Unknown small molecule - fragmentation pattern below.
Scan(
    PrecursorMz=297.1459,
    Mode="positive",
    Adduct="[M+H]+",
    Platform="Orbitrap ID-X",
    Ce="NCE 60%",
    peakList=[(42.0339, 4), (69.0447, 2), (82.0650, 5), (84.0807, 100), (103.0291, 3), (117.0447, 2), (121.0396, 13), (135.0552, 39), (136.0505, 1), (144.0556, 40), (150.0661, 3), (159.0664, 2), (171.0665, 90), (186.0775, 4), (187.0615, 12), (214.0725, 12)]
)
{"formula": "C15H16N6O", "smiles": "CN1CCCC1c1nc(-c2ccnc(-n3ccnc3)c2)no1"}
